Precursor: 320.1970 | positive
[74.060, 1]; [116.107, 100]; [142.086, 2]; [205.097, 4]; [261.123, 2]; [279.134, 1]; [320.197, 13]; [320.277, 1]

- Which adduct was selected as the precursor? [M+H]+
- What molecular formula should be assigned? C17H25N3O3
- Annotate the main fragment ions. 205.097 C11H13N2O2+, 116.107 C6H14NO+
- Top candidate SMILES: CCCNC(=O)c1cccc(NC(=O)N2CCOCC(C)C2)c1
- Which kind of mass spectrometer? Orbitrap ID-X
- Which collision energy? 15% (normalized)
